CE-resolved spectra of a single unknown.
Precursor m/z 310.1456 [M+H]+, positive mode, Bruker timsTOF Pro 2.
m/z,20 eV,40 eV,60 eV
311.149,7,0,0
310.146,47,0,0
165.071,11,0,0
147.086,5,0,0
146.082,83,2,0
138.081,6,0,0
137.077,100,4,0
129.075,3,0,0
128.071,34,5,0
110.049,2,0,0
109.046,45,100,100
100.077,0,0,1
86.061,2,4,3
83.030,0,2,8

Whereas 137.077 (C9H10F+) is the most intense fragment under gentle conditions, 109.046 (C7H6F+) prevails under harsh ones.
{"formula": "C16H20FNO4", "name": "2-{4-[3-(2-fluorophenyl)-2-methylpropanoyl]morpholin-2-yl}acetic acid", "smiles": "CC(Cc1ccccc1F)C(=O)N1CCOC(CC(=O)O)C1"}
